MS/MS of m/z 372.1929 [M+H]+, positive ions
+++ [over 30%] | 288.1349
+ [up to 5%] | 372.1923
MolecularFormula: C20H25N3O4. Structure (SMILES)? O1CCN(C(=O)C(C)(C)C)c2cc(NC(=O)Cc3c(C)noc3C)ccc21. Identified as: 2-(3,5-dimethyl-1,2-oxazol-4-yl)-N-[4-(2,2-dimethylpropanoyl)-3,4-dihydro-2H-1,4-benzoxazin-6-yl]acetamide. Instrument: Bruker timsTOF Pro 2. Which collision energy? 20 eV. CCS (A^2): 183.7.
